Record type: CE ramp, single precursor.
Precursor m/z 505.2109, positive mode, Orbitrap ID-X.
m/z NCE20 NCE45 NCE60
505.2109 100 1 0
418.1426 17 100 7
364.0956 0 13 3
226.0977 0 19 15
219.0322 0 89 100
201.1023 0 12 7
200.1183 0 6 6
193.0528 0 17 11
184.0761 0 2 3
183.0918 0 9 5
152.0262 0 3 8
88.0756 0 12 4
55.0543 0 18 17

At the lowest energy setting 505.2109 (C27H30ClN6O2+) is the base peak; at the highest, 219.0322 (C11H8ClN2O+) is.
1. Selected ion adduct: [M+H]+
2. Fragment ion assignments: 418.1426 C23H21ClN5O+, 364.0956 C19H15ClN5O+, 226.0977 C13H12N3O+, 219.0322 C11H8ClN2O+, 193.0528 C10H10ClN2+, 88.0756 C4H10NO+, 55.0543 C4H7+
3. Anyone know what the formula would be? C27H29ClN6O2
4. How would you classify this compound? Benzenoids > Benzene and substituted derivatives > Anilides
5. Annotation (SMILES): Cc1c(C(=O)Nc2ccc(N3CCC(N4CCOCC4)CC3)c(C#N)c2)cnn1-c1ccc(Cl)cc1
